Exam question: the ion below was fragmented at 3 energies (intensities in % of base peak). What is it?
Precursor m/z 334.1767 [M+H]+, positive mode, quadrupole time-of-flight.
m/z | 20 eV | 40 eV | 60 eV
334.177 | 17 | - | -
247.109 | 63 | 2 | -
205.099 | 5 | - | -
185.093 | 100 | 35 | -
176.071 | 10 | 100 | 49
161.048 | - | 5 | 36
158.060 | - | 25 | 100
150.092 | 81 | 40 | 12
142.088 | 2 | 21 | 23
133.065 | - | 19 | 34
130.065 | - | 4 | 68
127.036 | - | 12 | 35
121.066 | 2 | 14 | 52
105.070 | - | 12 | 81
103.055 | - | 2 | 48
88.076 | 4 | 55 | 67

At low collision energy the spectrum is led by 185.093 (C8H13N2O3+); at high energy, 158.060 (C10H8NO+) takes over.
1. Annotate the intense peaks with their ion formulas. 247.109 C13H15N2O3+; 185.093 C8H13N2O3+; 176.071 C10H10NO2+; 161.048 C9H7NO2+; 158.060 C10H8NO+; 150.092 C9H12NO+; 142.088 C7H12NO2+; 133.065 C9H9O+
2. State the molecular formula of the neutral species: C17H23N3O4
3. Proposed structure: C1COCCN1C(=O)CCNC(=O)N1CCc2ccc(O)cc2C1
4. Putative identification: 7-hydroxy-N-[3-(morpholin-4-yl)-3-oxopropyl]-1,2,3,4-tetrahydroisoquinoline-2-carboxamide
